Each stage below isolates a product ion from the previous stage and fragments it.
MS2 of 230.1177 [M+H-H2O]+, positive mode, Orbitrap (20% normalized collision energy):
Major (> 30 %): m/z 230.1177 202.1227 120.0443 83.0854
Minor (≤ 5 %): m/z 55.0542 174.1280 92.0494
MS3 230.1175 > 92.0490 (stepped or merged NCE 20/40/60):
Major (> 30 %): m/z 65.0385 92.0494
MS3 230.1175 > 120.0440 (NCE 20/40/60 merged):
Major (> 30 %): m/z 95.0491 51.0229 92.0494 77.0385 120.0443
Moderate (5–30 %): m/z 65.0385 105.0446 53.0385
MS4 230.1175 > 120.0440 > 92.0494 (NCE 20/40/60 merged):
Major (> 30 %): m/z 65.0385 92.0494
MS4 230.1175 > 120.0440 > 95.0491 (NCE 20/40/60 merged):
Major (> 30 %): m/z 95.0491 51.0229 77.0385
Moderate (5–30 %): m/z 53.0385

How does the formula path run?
C14H16NO2+ -(C8H10O2)-> C6H6N+
C14H16NO2+ -(C7H10O)-> C7H6NO+ -(CO)-> C6H6N+
Q: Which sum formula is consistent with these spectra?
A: C14H17NO3
Q: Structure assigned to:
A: 2-(phenylcarbamoyl)cyclohexane-1-carboxylic Acid
Q: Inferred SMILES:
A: O=C(O)C1CCCCC1C(=O)Nc1ccccc1
